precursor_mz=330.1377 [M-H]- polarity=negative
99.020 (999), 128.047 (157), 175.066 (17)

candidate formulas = C16H18FN5O2 (+1.6 ppm), C13H22ClF4N3 (+3.4 ppm), C19H25NS2 (+6.4 ppm), C12H24ClF2N3O3 (-7.4 ppm); 44 CHNOPSFCl formulas within 10 ppm
formula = C16H18FN5O2
precursor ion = C16H17FN5O2-
fragments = 128.047 C4H6N3O2-; 99.020 C3H3N2O2-
smiles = CC(NC(=O)C1CNC(=O)N1)c1cnn(-c2ccc(F)cc2)c1C
instrument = Bruker timsTOF Pro 2
collision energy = 40 eV
ccs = 182.6
